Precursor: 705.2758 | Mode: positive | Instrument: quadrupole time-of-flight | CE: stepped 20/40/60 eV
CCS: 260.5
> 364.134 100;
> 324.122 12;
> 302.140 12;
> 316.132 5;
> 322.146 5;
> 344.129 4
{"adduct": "[2M+Na]+", "formula": "C17H21F2NO4", "smiles": "COc1cccc(C(=O)N2CCC3(CCCOC3)C2)c1OC(F)F"}
